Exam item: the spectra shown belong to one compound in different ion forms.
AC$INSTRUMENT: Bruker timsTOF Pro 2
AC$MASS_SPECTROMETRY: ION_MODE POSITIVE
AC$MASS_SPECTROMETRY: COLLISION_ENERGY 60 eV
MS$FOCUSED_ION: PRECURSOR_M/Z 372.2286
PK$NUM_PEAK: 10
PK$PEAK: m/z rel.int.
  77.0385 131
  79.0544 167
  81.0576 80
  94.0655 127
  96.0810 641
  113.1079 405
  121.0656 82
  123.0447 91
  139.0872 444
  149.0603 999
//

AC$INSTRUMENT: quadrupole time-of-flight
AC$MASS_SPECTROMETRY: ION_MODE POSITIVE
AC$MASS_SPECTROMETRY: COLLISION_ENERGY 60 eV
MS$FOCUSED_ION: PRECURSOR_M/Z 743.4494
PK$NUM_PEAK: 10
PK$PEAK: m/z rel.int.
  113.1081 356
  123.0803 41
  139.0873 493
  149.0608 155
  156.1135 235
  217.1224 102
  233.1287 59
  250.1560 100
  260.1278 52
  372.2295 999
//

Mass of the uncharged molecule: 371.2213 from 372.2286 as [M+H]+; 371.2211 from 743.4494 as [2M+H]+.
Best-fit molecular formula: C21H29N3O3. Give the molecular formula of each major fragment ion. from the [2M+H]+ precursor, 372.2295 C21H30N3O3+; 156.1135 C7H14N3O+; 149.0608 C9H9O2+; 139.0873 C7H11N2O+; 113.1081 C6H13N2+. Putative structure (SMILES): O=C(NCC1(c2ccc3c(c2)OCCO3)CCCC1)N1CC2CCC1CN2.
